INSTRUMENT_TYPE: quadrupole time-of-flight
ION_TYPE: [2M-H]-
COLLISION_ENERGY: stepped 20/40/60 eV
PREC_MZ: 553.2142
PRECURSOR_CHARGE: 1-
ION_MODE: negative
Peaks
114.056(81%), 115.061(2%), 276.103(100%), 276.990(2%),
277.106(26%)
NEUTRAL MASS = 277.1114
FORMULA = C15H16FNO3
GROUPS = carboxylic acid, amide, benzene ring, pyrrolidine, aryl fluoride
SMILES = C(=O)(O)C1CCCN1C(=O)CC=Cc1ccc(F)cc1
